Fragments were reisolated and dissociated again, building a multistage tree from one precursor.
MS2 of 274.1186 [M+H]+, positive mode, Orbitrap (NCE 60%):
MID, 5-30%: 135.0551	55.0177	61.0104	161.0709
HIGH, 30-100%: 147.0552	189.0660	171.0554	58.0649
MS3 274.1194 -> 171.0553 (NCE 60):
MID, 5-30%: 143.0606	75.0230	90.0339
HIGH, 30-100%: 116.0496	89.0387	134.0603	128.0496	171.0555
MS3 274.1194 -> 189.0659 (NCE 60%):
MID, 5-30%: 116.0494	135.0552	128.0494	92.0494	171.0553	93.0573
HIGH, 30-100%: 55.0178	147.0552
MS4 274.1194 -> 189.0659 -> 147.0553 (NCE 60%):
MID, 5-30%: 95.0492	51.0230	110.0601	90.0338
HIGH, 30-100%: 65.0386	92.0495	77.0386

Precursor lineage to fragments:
C14H16N3O3+ -(C4H9NO2)-> C10H7N2O+
C14H16N3O3+ -(C4H7NO)-> C10H9N2O2+ -(C2H2O)-> C8H7N2O+
formula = C14H15N3O3
smiles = CC1C(=O)N(c2ccc3c(c2)NC(=O)CC3)C(=O)N1C
